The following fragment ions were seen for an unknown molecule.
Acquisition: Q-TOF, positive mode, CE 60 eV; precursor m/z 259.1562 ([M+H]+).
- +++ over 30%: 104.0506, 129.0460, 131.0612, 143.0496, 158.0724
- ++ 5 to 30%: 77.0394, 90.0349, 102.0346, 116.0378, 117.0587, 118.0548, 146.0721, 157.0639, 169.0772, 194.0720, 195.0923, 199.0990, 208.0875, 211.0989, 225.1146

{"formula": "C14H18N4O", "smiles": "CNc1nc(N2CCC(C)(O)C2)nc2ccccc12"}
